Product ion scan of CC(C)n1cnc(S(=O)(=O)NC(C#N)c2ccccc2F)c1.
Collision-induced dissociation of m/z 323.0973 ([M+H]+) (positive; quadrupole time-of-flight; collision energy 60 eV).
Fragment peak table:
m/z Abund
134.041 999
107.030 672
124.056 374
130.991 199
97.045 164
109.076 71
87.002 67
108.025 64
67.030 64
83.029 46
114.034 24
77.039 22
